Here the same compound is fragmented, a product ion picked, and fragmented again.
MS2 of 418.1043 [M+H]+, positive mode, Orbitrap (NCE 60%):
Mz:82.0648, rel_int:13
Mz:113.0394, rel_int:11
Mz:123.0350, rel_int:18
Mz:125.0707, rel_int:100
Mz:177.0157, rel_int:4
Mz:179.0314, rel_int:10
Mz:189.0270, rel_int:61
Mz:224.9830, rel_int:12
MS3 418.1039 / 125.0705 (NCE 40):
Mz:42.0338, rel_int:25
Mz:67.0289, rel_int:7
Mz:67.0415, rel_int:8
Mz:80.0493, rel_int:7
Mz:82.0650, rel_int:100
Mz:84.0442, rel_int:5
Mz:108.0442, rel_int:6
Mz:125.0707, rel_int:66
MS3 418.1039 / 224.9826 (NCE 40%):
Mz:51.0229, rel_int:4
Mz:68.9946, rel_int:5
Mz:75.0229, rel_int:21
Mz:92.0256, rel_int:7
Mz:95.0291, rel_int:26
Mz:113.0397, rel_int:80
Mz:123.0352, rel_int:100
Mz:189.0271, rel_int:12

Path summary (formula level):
C17H19F3N3O4S+, minus C11H10F3NO3S gives C6H9N2O+
C17H19F3N3O4S+, minus C10H15N3O gives C7H4F3O3S+
Formula	C17H18F3N3O4S
Smiles	Cc1cc(C)nc(OC2CCN(S(=O)(=O)c3ccc(OC(F)(F)F)cc3)C2)n1
